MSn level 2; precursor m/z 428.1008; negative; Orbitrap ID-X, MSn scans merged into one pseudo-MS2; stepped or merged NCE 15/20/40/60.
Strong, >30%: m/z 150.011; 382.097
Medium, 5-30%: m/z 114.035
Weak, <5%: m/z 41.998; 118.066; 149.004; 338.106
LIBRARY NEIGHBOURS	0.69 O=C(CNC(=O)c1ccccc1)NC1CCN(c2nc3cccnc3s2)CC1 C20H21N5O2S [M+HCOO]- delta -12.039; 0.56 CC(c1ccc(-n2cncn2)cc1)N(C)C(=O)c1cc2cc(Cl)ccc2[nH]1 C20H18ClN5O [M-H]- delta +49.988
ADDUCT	[M+HCOO]-
CANDIDATE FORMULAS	C12H15FN9O3P (+1.7 ppm), C20H18ClN3O3 (-2.8 ppm), C12H18N9O2PS (-4.1 ppm); 68 CHNOPSFCl formulas within 5 ppm
FORMULA	C20H18ClN3O3
PRECURSOR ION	C21H19ClN3O5-
FRAGMENTS	382.097 C20H17ClN3O3-; 150.011 C8H5ClN-; 118.066 C8H8N-; 114.035 C8H4N-
SMILES	C1COC(=O)N1c1cccc(C(C)NC(=O)c2cc3cc(Cl)ccc3[nH]2)c1
